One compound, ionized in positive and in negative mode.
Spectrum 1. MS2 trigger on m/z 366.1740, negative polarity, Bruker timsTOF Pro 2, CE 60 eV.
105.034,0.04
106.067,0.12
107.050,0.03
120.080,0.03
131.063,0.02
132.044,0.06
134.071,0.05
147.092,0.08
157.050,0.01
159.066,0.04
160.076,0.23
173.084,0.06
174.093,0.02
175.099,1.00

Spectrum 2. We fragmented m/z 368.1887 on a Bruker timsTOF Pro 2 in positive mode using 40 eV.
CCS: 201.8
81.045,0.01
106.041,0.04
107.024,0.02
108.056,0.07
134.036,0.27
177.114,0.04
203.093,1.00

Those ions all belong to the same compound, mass 367.1813 from 366.1740 as [M-H]-; 367.1814 from 368.1887 as [M+H]+.
Q: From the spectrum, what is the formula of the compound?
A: C20H22FN5O
Q: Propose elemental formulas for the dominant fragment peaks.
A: from the [M+H]+ precursor, 203.093 C10H11N4O+, 177.114 C9H13N4+
Q: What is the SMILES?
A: CC(C)c1nnc2ccc(NC(=O)NC3CC(c4cccc(F)c4)C3)cn12
